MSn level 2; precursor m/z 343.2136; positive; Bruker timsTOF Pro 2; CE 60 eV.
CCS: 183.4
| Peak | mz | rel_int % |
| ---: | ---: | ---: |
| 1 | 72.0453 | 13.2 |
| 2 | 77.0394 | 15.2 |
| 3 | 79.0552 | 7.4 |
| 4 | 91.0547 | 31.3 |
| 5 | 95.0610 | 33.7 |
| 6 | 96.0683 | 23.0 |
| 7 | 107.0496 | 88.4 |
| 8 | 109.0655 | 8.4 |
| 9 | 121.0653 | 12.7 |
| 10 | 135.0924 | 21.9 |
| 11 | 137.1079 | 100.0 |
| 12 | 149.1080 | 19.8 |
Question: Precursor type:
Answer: [M+H]+
Question: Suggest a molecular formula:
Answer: C19H26N4O2
Question: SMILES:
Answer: CNC(=O)COc1ccccc1CNCC1CCCn2cc(C)nc21
